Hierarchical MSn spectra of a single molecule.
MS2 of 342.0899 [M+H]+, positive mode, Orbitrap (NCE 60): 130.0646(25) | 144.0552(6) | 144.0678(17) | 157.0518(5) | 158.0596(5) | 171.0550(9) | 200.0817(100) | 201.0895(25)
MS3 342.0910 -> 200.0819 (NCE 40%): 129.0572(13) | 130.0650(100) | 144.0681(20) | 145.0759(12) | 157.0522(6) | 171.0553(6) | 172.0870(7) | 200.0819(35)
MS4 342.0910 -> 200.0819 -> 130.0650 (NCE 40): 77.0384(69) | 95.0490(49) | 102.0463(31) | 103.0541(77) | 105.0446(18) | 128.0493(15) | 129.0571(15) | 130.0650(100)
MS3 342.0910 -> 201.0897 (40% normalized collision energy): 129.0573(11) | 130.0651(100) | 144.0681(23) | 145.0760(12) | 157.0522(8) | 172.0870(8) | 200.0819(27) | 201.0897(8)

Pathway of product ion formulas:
C17H16N3O3S+ -(C6H6O2S)-> C11H10N3O+
C17H16N3O3S+ -(C6H5O2S)-> C11H11N3O+
1. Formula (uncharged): C17H15N3O3S
2. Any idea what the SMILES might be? Cn1nc(-c2ccccc2NS(=O)(=O)c2ccccc2)ccc1=O
